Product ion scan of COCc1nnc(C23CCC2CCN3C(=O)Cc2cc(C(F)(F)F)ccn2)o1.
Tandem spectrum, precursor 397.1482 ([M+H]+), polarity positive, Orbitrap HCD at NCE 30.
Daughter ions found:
- S (above 30% of base peak): 96.080 188.031 210.124
- M (5-30%): 82.065 121.076 139.086 293.090
